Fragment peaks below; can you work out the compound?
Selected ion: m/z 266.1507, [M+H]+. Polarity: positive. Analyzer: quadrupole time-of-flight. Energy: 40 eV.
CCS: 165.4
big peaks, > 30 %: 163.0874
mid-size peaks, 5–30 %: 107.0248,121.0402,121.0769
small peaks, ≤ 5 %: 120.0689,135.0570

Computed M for [M+H]+: 266.1507 - 1.0073 = 265.1434
Of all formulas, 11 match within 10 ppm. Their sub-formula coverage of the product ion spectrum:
C13H19N3O3 +2.9 ppm, 100%
C11H16FN7 -6.4 ppm, 94%
C7H20N7O2P +6.8 ppm, 74%
With C13H19N3O3, the peak at m/z 107.0248 becomes C5H3N2O+; with C11H16FN7 it stays unassigned.
Formula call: C13H19N3O3 | +2.9 ppm | RDBE 6
Key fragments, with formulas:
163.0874 C9H11N2O+, loss of C4H9NO2
121.0769 C7H9N2+, loss of C6H11NO3
121.0402 C6H5N2O+, loss of C7H15NO2
107.0248 C5H3N2O+, loss of C8H17NO2
Possible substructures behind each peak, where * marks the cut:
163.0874 *C(=O)c1cn2c(n1)CCC(C)C2
121.0769 *c1cn2c(n1)CCC(*)C2
Our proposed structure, O(C)C(=O)CCNC(=O)c1cn2c(n1)CCC(C)C2, matches the formula C13H19N3O3.
